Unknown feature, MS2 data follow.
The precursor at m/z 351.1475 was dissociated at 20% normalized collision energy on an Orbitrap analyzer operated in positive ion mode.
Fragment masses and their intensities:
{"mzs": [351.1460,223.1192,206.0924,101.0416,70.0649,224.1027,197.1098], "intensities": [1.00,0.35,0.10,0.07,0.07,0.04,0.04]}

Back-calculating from [M+H]+, 351.1475 - 1.0073 yields a neutral mass of 350.1402 Da.
Formula: C16H22N4O3S, -3.0 ppm, RDBE 8 (one of 37 candidates at 5 ppm).
Top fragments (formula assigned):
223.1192 C10H15N4O2+, loss of C6H8OS
206.0924 C10H12N3O2+, loss of C6H11NOS
197.1098 C10H17N2S+, loss of C6H6N2O3
101.0416 C5H9S+, loss of C11H14N4O3
70.0649 C4H8N+, loss of C12H15N3O3S; pyrrolinium (proline/pyrrolidine immonium)
The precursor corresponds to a C16H22N4O3S species with structure Cc1nc(C(=O)N2CCC(NC(=O)C3CCCSC3)C2)cc(=O)[nH]1.
